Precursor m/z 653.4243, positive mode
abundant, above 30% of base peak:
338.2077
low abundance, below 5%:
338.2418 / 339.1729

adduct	[2M+Na]+
formula	C16H25N7
precursor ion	C32H50N14Na+
instrument	Bruker timsTOF Pro 2
collision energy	40 eV
ccs	247.7
